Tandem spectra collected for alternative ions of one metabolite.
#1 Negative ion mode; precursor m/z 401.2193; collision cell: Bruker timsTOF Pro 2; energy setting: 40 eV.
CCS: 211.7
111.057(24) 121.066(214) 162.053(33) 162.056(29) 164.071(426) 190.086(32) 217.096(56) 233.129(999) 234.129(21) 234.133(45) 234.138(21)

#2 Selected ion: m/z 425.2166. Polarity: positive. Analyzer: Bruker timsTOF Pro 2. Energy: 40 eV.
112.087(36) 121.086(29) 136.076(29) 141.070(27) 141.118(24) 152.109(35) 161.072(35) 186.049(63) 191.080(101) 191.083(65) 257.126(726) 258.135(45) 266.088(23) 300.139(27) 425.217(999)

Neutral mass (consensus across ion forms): 402.2266 from 401.2193 as [M-H]-, 402.2274 from 425.2166 as [M+Na]+
Q: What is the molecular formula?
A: C21H30N4O4
Q: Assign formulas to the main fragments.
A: from the [M-H]- precursor, 233.129 C13H17N2O2-, 190.086 C11H12NO2-, 164.071 C9H10NO2-, 121.066 C8H9O-
Q: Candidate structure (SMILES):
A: CCCN1CC(NC(=O)N2CCN(C(=O)c3ccc(C)c(OC)c3)CC2)CC1=O
